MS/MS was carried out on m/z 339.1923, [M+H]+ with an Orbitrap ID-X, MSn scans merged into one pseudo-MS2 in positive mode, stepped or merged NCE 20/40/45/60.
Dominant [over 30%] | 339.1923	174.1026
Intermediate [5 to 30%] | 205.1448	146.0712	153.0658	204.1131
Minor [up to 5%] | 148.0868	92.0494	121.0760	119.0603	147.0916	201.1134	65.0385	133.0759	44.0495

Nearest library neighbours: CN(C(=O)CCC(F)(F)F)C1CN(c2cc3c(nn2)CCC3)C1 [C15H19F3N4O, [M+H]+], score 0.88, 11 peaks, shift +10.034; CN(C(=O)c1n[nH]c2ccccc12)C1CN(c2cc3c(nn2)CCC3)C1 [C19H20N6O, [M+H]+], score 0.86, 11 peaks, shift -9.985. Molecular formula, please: C18H22N6O. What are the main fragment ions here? 205.1448 C11H17N4+, 174.1026 C10H12N3+, 146.0712 C8H8N3+. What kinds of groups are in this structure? amide, pyrazole. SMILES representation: CN(C(=O)c1cc(C2CC2)[nH]n1)C1CN(c2cc3c(nn2)CCC3)C1.
